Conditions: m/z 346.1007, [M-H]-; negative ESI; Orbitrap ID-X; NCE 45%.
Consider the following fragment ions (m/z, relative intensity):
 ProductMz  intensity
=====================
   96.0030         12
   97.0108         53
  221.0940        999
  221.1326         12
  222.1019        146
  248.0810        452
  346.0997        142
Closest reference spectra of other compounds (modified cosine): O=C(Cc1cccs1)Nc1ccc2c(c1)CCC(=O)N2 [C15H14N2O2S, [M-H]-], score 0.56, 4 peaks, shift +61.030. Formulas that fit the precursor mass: C11H23ClFN3O4S (-0.6 ppm), C13H27Cl2NO3S (-2.6 ppm), C13H22N3O4PS (+3.2 ppm), C12H15F6N3O2 (+3.3 ppm), C20H17N3OS (-3.6 ppm); 42 CHNOPSFCl formulas within 5 ppm. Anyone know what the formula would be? C20H17N3OS. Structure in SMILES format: Cc1ccc2nc(-c3ccc(NC(=O)Cc4cccs4)cc3)[nH]c2c1.
